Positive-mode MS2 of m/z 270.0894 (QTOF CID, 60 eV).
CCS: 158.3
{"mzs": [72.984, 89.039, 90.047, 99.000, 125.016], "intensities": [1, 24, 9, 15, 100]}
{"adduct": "[M+H]+", "precursor_ion": "C13H17ClNO3+", "formula": "C13H16ClNO3", "rdbe": "6", "groups": "ester; amide; methoxy; benzene ring; aryl chloride", "smiles": "COC(=O)C(C)(C)NC(=O)Cc1ccc(Cl)cc1"}
